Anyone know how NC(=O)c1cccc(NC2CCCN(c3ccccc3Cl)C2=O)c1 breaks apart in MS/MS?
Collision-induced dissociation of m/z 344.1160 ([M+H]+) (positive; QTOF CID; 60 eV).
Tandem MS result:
m/e: 92.0508 111.0003 117.0579 118.0654 120.0454 129.0580 130.0659 131.0737 138.0114 140.0269 144.0816 147.0561 180.0589 189.1033 194.0377 208.0531
height: 22 16 17 18 29 15 50 27 42 15 32 17 28 15 19 100
CCS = 176.1
